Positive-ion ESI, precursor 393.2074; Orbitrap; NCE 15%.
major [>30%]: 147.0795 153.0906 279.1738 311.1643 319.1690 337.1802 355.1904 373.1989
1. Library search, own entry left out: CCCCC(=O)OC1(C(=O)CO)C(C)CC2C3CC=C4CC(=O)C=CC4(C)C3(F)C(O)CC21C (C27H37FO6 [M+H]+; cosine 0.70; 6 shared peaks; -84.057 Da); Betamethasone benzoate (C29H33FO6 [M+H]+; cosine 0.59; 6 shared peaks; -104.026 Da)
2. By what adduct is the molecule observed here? [M+H]+
3. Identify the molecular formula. C22H29FO5
4. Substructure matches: ketone, alcohol, steroid-type tetracycle
5. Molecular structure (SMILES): CC1CC2C3CCC4=CC(=O)C=CC4(C)C3(F)C(O)CC2(C)C1(O)C(=O)CO
